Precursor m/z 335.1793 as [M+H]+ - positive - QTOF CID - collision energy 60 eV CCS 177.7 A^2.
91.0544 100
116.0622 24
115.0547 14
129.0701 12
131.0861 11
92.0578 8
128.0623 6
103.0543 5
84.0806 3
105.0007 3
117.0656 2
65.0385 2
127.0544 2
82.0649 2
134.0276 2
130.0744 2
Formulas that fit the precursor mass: C18H26N2O2S (+1.6 ppm), C15H24F2N2O4 (+4.8 ppm), C10H22F4N6O2 (-6.0 ppm), C13H24F2N6S (-9.3 ppm); 40 CHNOPSFCl formulas within 10 ppm. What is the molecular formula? C18H26N2O2S. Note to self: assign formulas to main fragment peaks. 116.0622 C9H8+, 115.0547 C9H7+, 91.0544 C7H7+. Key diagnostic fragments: 91.0544 = benzyl/tropylium; 84.0806 = tetrahydropyridinium (piperidine type). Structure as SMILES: O=S(=O)(C1CC1)N1CCC(NC2CC(c3ccccc3)C2)CC1.
